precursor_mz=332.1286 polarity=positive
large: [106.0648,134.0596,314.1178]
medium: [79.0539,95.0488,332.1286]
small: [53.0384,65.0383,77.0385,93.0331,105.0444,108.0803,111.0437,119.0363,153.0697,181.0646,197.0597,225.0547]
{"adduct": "[M+H]+", "neutral_mass": "331.1208", "formula": "C21H17NO3", "fragments": "314.1178 C21H16NO2+; 134.0596 C8H8NO+; 106.0648 C7H8N+", "neutral_losses": "H2O (water) to 314.1178", "smiles": "CN(C(=O)c1ccccc1-c1ccccc1C(=O)O)c1ccccc1", "instrument": "Orbitrap ID-X", "collision_energy": "NCE 15/20/60 merged"}
